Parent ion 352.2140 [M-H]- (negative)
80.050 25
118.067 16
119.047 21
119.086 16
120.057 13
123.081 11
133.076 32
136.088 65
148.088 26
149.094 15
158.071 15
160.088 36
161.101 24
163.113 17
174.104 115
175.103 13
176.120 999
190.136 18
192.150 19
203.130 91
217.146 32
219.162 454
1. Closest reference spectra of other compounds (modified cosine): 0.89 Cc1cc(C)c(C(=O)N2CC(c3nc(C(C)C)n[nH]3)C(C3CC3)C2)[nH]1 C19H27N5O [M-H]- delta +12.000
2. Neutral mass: 353.2216
3. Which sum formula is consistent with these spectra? C20H27N5O
4. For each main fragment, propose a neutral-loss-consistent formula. 219.162 C12H19N4-; 217.146 C12H17N4-; 203.130 C11H15N4-; 176.120 C10H14N3-; 174.104 C10H12N3-; 160.088 C9H10N3-; 136.088 C7H10N3-; 133.076 C8H9N2-
5. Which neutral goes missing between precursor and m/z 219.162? C8H7NO
6. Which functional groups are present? amide, pyrrolidine
7. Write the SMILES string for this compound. CC(C)c1n[nH]c(C2CN(C(=O)c3[nH]ccc3C3CC3)CC2C2CC2)n1
8. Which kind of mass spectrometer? Bruker timsTOF Pro 2
9. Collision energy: 60 eV
10. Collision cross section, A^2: 203.6
